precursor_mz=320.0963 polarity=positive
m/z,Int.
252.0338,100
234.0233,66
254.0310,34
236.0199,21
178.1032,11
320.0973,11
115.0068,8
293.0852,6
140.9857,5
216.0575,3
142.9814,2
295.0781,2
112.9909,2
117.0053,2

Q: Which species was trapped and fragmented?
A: [M+H]+
Q: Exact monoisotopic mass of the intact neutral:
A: 319.0888
Q: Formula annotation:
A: C16H15ClFN3O
Q: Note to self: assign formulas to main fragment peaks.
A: 252.0338 C11H8ClFN3O+; 234.0233 C11H6ClFN3+; 178.1032 C11H13FN+; 140.9857 C5H2ClN2O+
Q: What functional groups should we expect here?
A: amide; benzene ring; pyrimidine; aryl fluoride; aryl chloride
Q: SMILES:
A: O=C(c1ncncc1Cl)N(c1ccc(F)cc1)C1CCCC1
Q: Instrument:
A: Bruker timsTOF Pro 2
Q: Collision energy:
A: 20 eV
Q: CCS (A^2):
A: 167.0
